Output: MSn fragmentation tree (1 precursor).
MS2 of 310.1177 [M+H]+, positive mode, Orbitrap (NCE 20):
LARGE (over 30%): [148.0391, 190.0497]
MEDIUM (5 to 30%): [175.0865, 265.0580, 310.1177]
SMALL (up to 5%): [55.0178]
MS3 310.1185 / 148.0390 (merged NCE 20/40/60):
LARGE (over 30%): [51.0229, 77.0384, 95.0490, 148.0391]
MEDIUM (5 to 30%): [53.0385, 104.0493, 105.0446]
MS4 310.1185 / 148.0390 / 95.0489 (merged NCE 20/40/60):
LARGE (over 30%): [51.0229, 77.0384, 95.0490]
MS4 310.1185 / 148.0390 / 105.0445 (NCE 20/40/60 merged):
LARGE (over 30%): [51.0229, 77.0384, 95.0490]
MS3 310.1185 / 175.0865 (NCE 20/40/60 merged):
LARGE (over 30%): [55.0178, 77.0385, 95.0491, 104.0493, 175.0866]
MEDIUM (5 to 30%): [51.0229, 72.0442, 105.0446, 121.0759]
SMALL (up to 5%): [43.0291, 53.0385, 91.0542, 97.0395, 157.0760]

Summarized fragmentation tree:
C17H16N3O3+, minus C9H10N2O gives C8H6NO2+
C17H16N3O3+, minus C7H5NO2 gives C10H11N2O+
Composition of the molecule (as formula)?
C17H15N3O3
Give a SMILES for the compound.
O=C(CCn1c(=O)oc2ccccc21)NN=Cc1ccccc1
